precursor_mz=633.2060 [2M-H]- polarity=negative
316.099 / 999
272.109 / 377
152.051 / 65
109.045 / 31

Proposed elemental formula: C17H16FNO4
From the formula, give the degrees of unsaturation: 10
Output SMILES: c1c(COC)cc(NC(=O)c2cc(F)ccc2C)cc1C(=O)O
Which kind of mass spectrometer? Bruker timsTOF Pro 2
CE: stepped 20/40/60 eV
CCS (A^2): 270.6
